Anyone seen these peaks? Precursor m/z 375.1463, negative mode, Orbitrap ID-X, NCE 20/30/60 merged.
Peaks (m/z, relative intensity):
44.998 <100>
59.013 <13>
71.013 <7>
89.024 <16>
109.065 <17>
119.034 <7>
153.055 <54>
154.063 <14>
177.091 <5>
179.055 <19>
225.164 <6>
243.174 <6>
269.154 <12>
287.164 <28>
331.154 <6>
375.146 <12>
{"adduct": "[M-H]-", "formula": "C20H24O7", "name": "Demethoxydeacetoxypseudolaric acid b", "smiles": "CC(=CC=CC1(C)OC(=O)C23CC=C(C(=O)O)CCC2(O)C1CC3)C(=O)O"}
